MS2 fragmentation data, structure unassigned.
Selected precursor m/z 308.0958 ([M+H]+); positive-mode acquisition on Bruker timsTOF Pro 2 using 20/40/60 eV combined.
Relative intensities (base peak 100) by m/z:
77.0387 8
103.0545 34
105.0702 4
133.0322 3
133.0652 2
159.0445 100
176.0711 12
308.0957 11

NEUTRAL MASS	307.0878
PRECURSOR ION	C15H18NO4S+
FRAGMENTS	176.0711 C10H10NO2+, 159.0445 C10H7O2+, 103.0545 C8H7+
DIAGNOSTIC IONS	77.0387 = phenyl
FORMULA	C15H17NO4S
RDBE	8
GROUPS	amide, benzene ring, furan
SMILES	Cc1cccc2cc(C(=O)NC3(C)CCS(=O)(=O)C3)oc12
NAME	7-methyl-N-(3-methyl-1,1-dioxo-1lambda6-thiolan-3-yl)-1-benzofuran-2-carboxamide
